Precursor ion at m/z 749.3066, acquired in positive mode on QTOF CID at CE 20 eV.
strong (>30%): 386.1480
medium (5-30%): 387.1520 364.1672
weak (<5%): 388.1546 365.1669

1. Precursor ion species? [2M+Na]+
2. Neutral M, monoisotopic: 363.1583
3. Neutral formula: C21H21N3O3
